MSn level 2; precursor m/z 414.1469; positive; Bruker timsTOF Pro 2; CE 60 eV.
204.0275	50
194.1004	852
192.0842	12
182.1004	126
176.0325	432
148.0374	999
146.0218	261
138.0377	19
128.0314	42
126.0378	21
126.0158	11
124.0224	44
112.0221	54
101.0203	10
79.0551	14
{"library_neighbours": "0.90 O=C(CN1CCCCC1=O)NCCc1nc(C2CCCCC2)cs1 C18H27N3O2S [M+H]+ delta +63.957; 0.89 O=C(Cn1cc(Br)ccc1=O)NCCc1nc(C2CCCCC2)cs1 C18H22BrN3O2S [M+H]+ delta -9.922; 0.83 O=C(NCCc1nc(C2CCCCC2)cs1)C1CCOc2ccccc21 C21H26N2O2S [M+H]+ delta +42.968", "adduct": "[M+H]+", "neutral_mass": "413.1385", "formula": "C19H22F3N3O2S", "precursor_ion": "C19H23F3N3O2S+", "smiles": "C1CCCC(c2csc(CCNC(=O)Cn3cccc(C(F)(F)F)c3=O)n2)C1"}
